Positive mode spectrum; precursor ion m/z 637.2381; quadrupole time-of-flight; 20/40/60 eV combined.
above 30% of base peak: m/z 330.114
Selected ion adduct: [2M+Na]+. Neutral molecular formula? C16H21NO3S. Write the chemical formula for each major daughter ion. 330.114 C16H21NNaO3S+.
